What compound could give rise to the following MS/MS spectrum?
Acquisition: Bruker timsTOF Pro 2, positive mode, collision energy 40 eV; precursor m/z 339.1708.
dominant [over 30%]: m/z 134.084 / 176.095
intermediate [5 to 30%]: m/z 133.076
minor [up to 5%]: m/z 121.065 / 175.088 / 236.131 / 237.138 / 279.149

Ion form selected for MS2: [M+H]+. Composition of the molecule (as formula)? C20H22N2O3. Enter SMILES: COC(=O)C(Cc1ccccc1)Nc1ccc2c(c1)CCN2C(C)=O.
